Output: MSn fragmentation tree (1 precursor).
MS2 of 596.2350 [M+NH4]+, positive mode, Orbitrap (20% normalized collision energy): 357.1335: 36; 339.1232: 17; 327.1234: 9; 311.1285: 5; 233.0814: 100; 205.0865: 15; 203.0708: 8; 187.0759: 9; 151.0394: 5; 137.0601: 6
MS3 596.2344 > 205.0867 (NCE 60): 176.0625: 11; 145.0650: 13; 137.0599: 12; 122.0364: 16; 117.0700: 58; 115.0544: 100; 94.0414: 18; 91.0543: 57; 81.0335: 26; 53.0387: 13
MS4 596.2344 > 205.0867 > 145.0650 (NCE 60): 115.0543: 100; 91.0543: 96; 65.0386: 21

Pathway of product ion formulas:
C28H38NO13+ -(C16H25NO10)-> C12H13O3+ -(C2H4O2)-> C10H9O+
1. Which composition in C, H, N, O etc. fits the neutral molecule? C28H34O13
2. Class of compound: Lignan glycosides
3. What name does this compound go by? 8-Hydroxypinoresinol-acetat
4. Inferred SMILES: c1cc(C2OCC3(OC(C)=O)C(c4ccc(OC5OC(CO)C(O)C(O)C5O)c(OC)c4)OCC23)cc(OC)c1O
5. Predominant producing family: Oleaceae
